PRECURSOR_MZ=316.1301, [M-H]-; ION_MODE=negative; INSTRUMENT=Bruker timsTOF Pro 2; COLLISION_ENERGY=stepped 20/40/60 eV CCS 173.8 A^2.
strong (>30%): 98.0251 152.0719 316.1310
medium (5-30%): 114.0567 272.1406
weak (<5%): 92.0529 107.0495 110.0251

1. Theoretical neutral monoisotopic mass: 317.1376
2. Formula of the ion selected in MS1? C16H18N3O4-
3. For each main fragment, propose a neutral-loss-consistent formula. 272.1406 C15H18N3O2-; 152.0719 C8H10NO2-; 114.0567 C5H8NO2-; 98.0251 C4H4NO2-
4. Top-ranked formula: C16H19N3O4
5. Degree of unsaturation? 9
6. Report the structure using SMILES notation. O=C(O)C1CCN(C(=O)C2CC(=O)N(Cc3ccccn3)C2)C1
7. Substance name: 1-{5-oxo-1-[(pyridin-2-yl)methyl]pyrrolidine-3-carbonyl}pyrrolidine-3-carboxylic acid
